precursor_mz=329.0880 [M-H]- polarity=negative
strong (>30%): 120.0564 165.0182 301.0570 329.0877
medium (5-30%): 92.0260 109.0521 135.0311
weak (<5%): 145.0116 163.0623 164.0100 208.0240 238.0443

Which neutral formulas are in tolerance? C16H15FN4OS (+0.7 ppm), C13H22ClF2O3P (-3.1 ppm), C15H20ClFN2OS (-4.9 ppm); 74 CHNOPSFCl formulas within 10 ppm
Formula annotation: C16H15FN4OS
Peak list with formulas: 301.0570 C14H10FN4OS-, 208.0240 C10H7FNOS-, 165.0182 C9H6FS-, 164.0100 C9H5FS-, 163.0623 C7H7N4O-, 135.0311 C5H3N4O-, 120.0564 C6H6N3-, 109.0521 C4H5N4-
Annotated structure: Cc1c(C(=O)NC2(c3nnc[nH]3)CCC2)sc2cccc(F)c12
Compound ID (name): 4-fluoro-3-methyl-N-[1-(4H-1,2,4-triazol-3-yl)cyclobutyl]-1-benzothiophene-2-carboxamide
MS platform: Bruker timsTOF Pro 2
Collision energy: 20/40/60 eV combined
Collision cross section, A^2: 175.8
